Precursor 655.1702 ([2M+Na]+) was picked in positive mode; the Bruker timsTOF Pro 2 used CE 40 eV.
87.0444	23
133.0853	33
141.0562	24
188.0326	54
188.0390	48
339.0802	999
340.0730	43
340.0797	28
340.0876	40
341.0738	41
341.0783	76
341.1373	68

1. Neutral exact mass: 316.0915
2. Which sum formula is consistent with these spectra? C13H20N2O3S2
3. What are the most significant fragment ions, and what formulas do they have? 188.0390 C7H10NO3S+
4. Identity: 2-methanesulfonyl-N-methyl-N-(2-methyl-4,5,6,7-tetrahydro-1,3-benzothiazol-7-yl)propanamide
5. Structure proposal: Cc1nc2c(s1)C(N(C)C(=O)C(C)S(C)(=O)=O)CCC2
